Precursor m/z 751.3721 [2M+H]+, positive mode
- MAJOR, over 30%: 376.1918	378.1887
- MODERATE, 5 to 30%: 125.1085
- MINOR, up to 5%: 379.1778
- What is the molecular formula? C19H26ClN5O
- Ring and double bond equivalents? 9
- Write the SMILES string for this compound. CCn1nc(C)c(CNc2ncc(C(=O)N3CCCCC3)cc2Cl)c1C
- MS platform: Bruker timsTOF Pro 2
- Which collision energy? 20 eV
- CCS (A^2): 271.4
